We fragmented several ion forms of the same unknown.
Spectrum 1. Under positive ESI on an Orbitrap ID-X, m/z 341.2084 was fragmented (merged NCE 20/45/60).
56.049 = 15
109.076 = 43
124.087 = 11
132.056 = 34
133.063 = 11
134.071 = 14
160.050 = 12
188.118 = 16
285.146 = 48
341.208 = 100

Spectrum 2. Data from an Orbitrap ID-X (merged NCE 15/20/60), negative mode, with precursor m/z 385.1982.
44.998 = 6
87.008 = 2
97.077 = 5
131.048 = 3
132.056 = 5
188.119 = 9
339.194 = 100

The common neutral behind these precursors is 340.2011 from 341.2084 as [M+H]+, 340.2000 from 385.1982 as [M+HCOO]-.
Anyone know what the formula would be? C18H24N6O
Exercise: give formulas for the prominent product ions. from the [M+HCOO]- precursor, 339.194 C18H23N6O-; 188.119 C11H14N3-; 132.056 C7H6N3-; 97.077 C5H9N2-
Structure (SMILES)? CCC(C)n1ncc2c(C(=O)Nc3c(C)nn(C)c3C)cc(C)nc21
Name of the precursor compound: 1-(butan-2-yl)-6-methyl-N-(1,3,5-trimethyl-1H-pyrazol-4-yl)-1H-pyrazolo[3,4-b]pyridine-4-carboxamide
